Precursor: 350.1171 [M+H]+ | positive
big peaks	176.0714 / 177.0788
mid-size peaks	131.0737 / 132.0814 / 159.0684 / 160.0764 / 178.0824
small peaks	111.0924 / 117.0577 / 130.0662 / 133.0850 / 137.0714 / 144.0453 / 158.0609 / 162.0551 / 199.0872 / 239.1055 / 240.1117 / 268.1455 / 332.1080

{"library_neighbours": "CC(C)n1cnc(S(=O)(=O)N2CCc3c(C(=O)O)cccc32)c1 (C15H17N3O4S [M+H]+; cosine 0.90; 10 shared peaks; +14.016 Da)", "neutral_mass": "349.1096", "formula": "C16H19N3O4S", "precursor_ion": "C16H20N3O4S+", "fragments": "177.0788 C10H11NO2+, 176.0714 C10H10NO2+, 160.0764 C10H10NO+, 159.0684 C10H9NO+, 132.0814 C9H10N+, 131.0737 C9H9N+, 111.0924 C6H11N2+", "rdbe": "9", "smiles": "Cc1nc(S(=O)(=O)N2CCCc3c(C(=O)O)cccc32)cn1CC", "instrument": "Bruker timsTOF Pro 2", "collision_energy": "40 eV", "ccs": "173.8"}
